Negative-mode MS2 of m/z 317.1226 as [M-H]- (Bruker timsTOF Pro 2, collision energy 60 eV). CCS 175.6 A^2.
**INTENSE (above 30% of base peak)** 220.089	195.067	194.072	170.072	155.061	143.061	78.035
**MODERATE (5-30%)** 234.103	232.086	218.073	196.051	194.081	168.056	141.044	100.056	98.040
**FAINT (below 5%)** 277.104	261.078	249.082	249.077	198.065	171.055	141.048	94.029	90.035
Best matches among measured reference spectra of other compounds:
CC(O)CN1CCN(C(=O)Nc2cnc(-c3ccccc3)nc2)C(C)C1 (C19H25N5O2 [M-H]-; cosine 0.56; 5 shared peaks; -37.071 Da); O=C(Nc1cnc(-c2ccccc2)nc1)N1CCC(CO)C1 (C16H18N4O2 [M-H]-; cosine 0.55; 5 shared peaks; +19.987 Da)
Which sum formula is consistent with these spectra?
C16H16F2N4O
Main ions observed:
170.072 C10H8N3-; 155.061 C10H7N2-; 78.035 C5H4N-
Predicted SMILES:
O=C(Nc1cnc(-c2ccccc2)nc1)N1CCCC1C(F)F
Structure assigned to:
(2S)-2-(difluoromethyl)-N-(2-phenylpyrimidin-5-yl)pyrrolidine-1-carboxamide
